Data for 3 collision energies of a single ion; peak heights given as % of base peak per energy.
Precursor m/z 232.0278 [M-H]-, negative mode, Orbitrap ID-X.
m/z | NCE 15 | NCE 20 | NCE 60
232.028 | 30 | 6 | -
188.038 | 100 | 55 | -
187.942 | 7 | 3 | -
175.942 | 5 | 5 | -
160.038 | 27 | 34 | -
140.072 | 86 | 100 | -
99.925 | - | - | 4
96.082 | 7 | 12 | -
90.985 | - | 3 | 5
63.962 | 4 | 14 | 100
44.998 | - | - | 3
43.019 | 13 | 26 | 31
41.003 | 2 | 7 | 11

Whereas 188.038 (C7H10NO3S-) is the most intense fragment under gentle conditions, 63.962 (O2S-) prevails under harsh ones.
1. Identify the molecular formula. C8H11NO5S
2. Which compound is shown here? Sulbactam
3. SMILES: CC1(C)C(C(=O)O)N2C(=O)CC2S1(=O)=O
